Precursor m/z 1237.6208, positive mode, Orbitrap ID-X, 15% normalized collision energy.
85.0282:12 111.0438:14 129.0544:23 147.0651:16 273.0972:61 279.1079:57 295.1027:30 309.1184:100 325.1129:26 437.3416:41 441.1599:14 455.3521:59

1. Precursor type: [M+H]+
2. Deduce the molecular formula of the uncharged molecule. C59H96O27
3. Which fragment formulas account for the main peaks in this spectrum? 441.1599 C17H29O13+; 325.1129 C12H21O10+; 309.1184 C12H21O9+; 295.1027 C11H19O9+; 279.1079 C11H19O8+; 273.0972 C12H17O7+; 147.0651 C6H11O4+; 129.0544 C6H9O3+
4. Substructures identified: ester, alcohol, glycoside
5. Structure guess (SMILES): CC1OC(OC2C(OC3CCC4(C)C(CCC5(C)C4CC=C4C6CC(C)(C)CCC6(C(=O)OC6OC(COC7OC(CO)C(O)C(O)C7O)C(O)C(O)C6O)CCC45C)C3(C)CO)OCC(O)C2O)C(O)C(OC2OC(CO)C(O)C(O)C2O)C1O
6. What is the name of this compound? Macranthoidin A
7. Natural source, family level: Caprifoliaceae
